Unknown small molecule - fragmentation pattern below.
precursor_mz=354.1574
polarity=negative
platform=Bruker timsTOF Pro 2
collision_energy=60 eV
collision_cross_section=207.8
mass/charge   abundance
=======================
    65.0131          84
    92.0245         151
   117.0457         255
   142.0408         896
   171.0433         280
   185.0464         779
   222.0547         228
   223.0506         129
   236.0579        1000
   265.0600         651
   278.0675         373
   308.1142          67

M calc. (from [M-H]-): 354.1574 + 1.0073 = 355.1647 Da
Candidates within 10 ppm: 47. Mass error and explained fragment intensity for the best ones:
C18H21N5O3 +0.7 ppm, 92%
C18H29NO2S2 +2.0 ppm, 80%
C12H22N9O2P +3.6 ppm, 80%
C18H26FNO3S +8.3 ppm, 84%
m/z 117.0457 cannot arise from C18H26FNO3S, but from C18H21N5O3 it is readily C7H5N2-.
Result: C18H21N5O3 explains the most MS/MS signal at +0.7 ppm, RDBE 11.
Main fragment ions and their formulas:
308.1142 C16H14N5O2-, loss of ethanol (C2H6O)
278.0675 C14H8N5O2-, loss of C4H12O
236.0579 C12H6N5O-, loss of C6H14O2
142.0408 C8H4N3-, loss of C10H16N2O3
117.0457 C7H5N2-, loss of C11H15N3O3
Here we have ethyl 2-butyl-4-{imidazo[1,2-a]pyridine-6-amido}-1H-imidazole-5-carboxylate, C18H21N5O3, whose SMILES is CCCCc1nc(NC(=O)c2ccc3nccn3c2)c(C(=O)OCC)[nH]1.
